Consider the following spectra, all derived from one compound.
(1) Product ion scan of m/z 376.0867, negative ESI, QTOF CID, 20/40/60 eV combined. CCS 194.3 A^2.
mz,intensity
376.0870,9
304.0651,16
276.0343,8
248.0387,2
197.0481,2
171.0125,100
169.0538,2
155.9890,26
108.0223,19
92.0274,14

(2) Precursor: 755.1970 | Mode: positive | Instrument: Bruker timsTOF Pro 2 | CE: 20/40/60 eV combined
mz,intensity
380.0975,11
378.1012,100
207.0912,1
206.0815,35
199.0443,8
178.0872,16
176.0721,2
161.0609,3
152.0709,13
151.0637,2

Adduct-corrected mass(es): 377.0940 from 376.0867 as [M-H]-, 377.0949 from 755.1970 as [2M+H]+.
{"formula": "C18H19NO6S", "fragments": "from the [M-H]- precursor, 304.0651 C15H14NO4S-, 171.0125 C7H7O3S-, 155.9890 C6H4O3S-, 108.0223 C6H4O2-, 92.0274 C6H4O-", "smiles": "CC(Oc1ccc(S(C)(=O)=O)cc1)C(=O)Nc1ccc2c(c1)OCCO2"}
